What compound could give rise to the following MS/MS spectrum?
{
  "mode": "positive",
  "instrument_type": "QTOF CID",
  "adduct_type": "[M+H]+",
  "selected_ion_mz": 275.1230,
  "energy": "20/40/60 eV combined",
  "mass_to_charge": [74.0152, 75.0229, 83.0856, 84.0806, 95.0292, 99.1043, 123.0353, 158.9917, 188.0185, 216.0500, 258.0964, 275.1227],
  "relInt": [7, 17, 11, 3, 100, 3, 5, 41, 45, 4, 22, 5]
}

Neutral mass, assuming [M+H]+: 275.1230 - 1.0073 = 274.1157 Da.
Of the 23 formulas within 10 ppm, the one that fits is C12H19FN2O2S (+2.2 ppm, RDBE 4).
Main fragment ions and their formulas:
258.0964 C12H17FNO2S+, loss of ammonia (H3N)
188.0185 C7H7FNO2S+, loss of C5H13N
158.9917 C6H4FO2S+, loss of C6H16N2
95.0292 C6H4F+, loss of C6H16N2O2S
83.0856 C6H11+, loss of C6H9FN2O2S
75.0229 C6H3+, loss of C6H17FN2O2S
74.0152 C6H2+, loss of C6H18FN2O2S
Candidate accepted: CCC(N)(CC)CNS(=O)(=O)c1ccc(F)cc1, C12H19FN2O2S.
